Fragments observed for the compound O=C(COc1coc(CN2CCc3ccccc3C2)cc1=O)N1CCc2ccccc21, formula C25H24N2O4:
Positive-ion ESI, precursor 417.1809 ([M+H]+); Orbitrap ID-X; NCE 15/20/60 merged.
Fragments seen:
83.0488,7; 109.0281,8; 111.0437,16; 132.0805,7; 146.0964,9; 166.0498,9; 298.1074,100; 417.1807,10
